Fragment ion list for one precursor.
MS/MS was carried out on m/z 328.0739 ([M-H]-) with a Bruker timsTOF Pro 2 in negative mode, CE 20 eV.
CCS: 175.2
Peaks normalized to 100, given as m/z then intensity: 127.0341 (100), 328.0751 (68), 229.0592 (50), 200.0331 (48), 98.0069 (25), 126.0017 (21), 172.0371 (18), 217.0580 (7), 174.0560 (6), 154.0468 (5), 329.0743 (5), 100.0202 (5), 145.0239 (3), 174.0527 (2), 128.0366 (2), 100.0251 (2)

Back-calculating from [M-H]-, 328.0739 + 1.0073 yields a neutral mass of 329.0812 Da.
Within 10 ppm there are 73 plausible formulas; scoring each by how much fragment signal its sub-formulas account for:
C14H14F3N3OS +0.6 ppm, 98%
C9H12FN9O2S -2.1 ppm, 98%
C10H13FN7O3P +3.1 ppm, 98%
C10H16N7O2PS -3.7 ppm, 98%
C9H9F2N9O3 +4.7 ppm, 98%
C14H14F3N3OS or C9H9F2N9O3? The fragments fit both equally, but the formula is C14H14F3N3OS (+0.6 ppm, RDBE 8).
Formulas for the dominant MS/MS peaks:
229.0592 C10H8F3N2O-, loss of C4H5NS
200.0331 C9H5F3NO-, loss of C5H8N2S
127.0341 C5H7N2S-, loss of C9H6F3NO
126.0017 C5H4NOS-, loss of C9H9F3N2
98.0069 C4H4NS-, loss of C10H9F3N2O
Pieces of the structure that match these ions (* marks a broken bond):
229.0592 *CNC(=O)NCc1cccc(C(F)(F)F)c1
200.0331 *C(=O)NCc1cccc(C(F)(F)F)c1
127.0341 *NCc1scnc1C
98.0069 *c1scnc1C
This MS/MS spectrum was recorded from Cc1ncsc1CNC(=O)NCc1cccc(C(F)(F)F)c1, which has the formula C14H14F3N3OS.
